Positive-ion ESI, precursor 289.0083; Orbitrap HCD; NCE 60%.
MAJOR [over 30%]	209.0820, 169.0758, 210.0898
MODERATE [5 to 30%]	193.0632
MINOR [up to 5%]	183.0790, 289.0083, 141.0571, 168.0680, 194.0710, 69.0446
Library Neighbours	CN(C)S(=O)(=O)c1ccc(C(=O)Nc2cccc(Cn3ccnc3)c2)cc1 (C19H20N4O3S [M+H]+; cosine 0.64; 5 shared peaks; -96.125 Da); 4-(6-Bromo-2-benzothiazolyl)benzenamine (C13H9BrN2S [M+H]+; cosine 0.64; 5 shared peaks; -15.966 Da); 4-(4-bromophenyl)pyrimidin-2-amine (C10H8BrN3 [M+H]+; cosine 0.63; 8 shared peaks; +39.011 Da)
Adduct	[M+H]+
Neutral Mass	288.0011
Formula	C12H9BrN4
Np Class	Alkaloids / Histidine alkaloids / Imidazole alkaloids
Smiles	Nc1nccc(-c2c[nH]c3ccc(Br)cc23)n1
Name	4-(5-bromo-1H-indol-3-yl)pyrimidin-2-amine
Main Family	Polyclinidae
